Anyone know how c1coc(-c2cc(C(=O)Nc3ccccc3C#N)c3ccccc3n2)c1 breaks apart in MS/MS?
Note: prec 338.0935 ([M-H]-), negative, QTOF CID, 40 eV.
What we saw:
194.0610 100 C13H8NO-
168.0451 2
166.0662 19 C12H8N-
143.0254 19 C8H3N2O-
Ion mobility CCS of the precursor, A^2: 181.7
